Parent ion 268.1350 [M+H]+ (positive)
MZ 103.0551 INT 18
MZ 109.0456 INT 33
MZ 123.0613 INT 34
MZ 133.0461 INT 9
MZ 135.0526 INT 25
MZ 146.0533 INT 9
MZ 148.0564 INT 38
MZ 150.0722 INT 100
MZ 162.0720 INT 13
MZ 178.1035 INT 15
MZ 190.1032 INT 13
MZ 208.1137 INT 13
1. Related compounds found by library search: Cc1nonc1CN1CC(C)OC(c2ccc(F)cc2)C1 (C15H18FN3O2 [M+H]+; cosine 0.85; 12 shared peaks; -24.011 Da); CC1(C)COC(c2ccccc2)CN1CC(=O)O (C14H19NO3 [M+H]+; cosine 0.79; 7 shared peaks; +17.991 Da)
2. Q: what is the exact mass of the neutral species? 267.1271
3. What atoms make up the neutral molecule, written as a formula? C14H18FNO3
4. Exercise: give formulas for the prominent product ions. 150.0722 C9H9FN+; 148.0564 C9H7FN+; 123.0613 C8H8F+
5. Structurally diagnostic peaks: 109.0456 = fluorobenzyl
6. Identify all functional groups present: carboxylic acid, tertiary amine, benzene ring, morpholine, aryl fluoride
7. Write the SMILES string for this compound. CC1CN(CCC(=O)O)CC(c2ccc(F)cc2)O1
8. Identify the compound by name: 3-[2-(4-fluorophenyl)-6-methylmorpholin-4-yl]propanoic acid
9. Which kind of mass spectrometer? Bruker timsTOF Pro 2
10. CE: 40 eV
11. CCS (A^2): 163.2
